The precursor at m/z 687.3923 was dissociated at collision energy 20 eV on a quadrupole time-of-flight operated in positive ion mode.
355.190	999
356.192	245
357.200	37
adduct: [2M+Na]+
neutral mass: 332.2012
formula: C18H25FN4O
